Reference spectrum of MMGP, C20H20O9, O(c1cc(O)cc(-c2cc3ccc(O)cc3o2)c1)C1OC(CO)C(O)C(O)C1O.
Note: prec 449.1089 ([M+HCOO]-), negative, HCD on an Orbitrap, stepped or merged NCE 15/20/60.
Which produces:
241.0496 100
403.1009 22
199.0392 16
197.0600 12
196.0521 5
